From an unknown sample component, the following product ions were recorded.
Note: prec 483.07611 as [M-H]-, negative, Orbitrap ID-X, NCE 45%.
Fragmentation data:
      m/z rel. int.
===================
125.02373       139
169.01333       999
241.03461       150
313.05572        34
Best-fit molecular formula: C20H20O14. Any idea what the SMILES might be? O=C(OCC1OC(O)C(O)(COC(=O)c2cc(O)c(O)c(O)c2)C1O)c1cc(O)c(O)c(O)c1. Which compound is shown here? Hamamelitannin. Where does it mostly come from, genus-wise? Hamamelis.
